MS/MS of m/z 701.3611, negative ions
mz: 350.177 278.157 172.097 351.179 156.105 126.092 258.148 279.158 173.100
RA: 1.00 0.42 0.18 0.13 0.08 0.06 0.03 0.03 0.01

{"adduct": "[2M-H]-", "neutral_mass": "351.1846", "formula": "C19H26FNO4", "precursor_ion": "C38H51F2N2O8-", "smiles": "CC(CCc1ccccc1F)C(=O)N(CCC(=O)O)C1CCOCC1", "instrument": "Bruker timsTOF Pro 2", "collision_energy": "20/40/60 eV combined", "ccs": "265.3"}
